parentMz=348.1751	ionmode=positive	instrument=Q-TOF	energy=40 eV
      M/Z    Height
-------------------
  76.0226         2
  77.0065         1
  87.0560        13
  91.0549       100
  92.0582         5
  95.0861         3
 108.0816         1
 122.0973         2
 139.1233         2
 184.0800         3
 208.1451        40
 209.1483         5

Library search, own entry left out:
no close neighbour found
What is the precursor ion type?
[M+H]+
Formulas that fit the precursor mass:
C13H20F3N7O (-0.9 ppm), C17H30ClNO2S (-2.2 ppm), C18H25N3O2S (+3.1 ppm), C16H27FNO4P (+4.8 ppm), C20H23F2NO2 (-5.4 ppm); 48 CHNOPSFCl formulas within 10 ppm
Molecular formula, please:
C18H25N3O2S
Write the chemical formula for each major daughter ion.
208.1451 C11H18N3O+, 184.0800 C9H14NOS+, 91.0549 C7H7+, 87.0560 C3H7N2O+
Is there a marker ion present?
91.0549 = benzyl/tropylium
What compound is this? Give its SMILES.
N#CC1CCC(CNC(=O)NCCS(=O)Cc2ccccc2)CC1
